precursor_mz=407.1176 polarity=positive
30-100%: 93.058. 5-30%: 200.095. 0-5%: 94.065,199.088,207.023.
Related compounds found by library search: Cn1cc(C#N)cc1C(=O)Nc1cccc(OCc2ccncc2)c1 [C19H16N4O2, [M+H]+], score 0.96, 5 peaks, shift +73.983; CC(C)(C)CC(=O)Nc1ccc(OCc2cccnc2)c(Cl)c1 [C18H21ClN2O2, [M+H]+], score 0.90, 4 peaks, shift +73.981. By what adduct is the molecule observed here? [M+H]+. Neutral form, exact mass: 406.1100. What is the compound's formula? C21H18N4O3S. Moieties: aniline nitrogen, sulfonamide, benzene ring, pyridine, pyrazole. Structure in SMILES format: O=S(=O)(Nc1ccc(OCc2ccncc2)cc1)c1cnn(-c2ccccc2)c1. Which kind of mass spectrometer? Orbitrap ID-X. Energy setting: 30% (normalized).
